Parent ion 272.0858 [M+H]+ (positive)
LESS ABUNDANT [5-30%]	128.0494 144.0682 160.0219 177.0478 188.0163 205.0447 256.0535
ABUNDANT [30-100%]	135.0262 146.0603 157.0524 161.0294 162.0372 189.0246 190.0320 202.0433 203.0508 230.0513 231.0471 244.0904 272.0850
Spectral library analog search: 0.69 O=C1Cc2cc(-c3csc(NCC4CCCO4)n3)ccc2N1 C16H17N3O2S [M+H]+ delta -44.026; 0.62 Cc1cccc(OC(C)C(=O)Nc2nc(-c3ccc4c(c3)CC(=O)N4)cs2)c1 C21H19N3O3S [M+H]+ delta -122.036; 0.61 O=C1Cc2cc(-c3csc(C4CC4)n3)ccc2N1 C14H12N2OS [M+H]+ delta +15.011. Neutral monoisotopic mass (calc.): 271.0779. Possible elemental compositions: C8H12F3N3O4 (+2.0 ppm), C14H13N3OS (+2.2 ppm), C8H15F2N3O3S (-6.3 ppm), C9H19FNO3PS (-8.1 ppm); 27 CHNOPSFCl formulas within 10 ppm. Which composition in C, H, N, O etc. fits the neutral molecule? C14H13N3OS. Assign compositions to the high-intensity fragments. 244.0904 C13H14N3S+; 231.0471 C11H9N3OS+; 230.0513 C12H10N2OS+; 202.0433 C10H8N3S+; 161.0294 C9H7NS+. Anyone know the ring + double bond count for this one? 10. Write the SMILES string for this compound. c1cc2c(cc1-c1csc(NC3CC3)n1)CC(=O)N2. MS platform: Bruker timsTOF Pro 2. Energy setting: 40 eV. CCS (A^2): 165.8.
